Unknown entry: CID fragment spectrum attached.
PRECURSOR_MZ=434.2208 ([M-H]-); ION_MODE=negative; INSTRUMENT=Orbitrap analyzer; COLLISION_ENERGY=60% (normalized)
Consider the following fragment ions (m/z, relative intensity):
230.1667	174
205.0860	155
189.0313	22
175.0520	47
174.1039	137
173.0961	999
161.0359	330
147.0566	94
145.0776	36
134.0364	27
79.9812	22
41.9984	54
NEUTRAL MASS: 435.2270
PRECURSOR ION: C24H28N5O3-
FRAGMENTS: 230.1667 C14H20N3-; 175.0520 C9H7N2O2-; 174.1039 C10H12N3-; 161.0359 C8H5N2O2-; 147.0566 C8H7N2O-; 145.0776 C9H9N2-; 41.9984 CNO-
FORMULA: C24H29N5O3
RDBE: 13
SMILES: c12nc(C(C)C)cc(C(=O)Nc3ccc4c(c3)OCC(=O)N4C)c1c(C)nn2C(C)(C)C
